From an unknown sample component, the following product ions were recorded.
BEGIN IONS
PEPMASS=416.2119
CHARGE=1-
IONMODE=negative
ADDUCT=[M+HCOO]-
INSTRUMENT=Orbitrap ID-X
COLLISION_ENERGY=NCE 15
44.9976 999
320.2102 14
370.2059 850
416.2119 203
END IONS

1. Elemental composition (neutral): C17H27F2N5O2
2. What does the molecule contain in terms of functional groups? tertiary amine, urea, morpholine, imidazole
3. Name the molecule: 3-{[1-(difluoromethyl)-1H-imidazol-2-yl]methyl}-1-{[1-(morpholin-4-yl)cyclohexyl]methyl}urea
4. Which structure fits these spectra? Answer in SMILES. O=C(NCc1nccn1C(F)F)NCC1(N2CCOCC2)CCCCC1
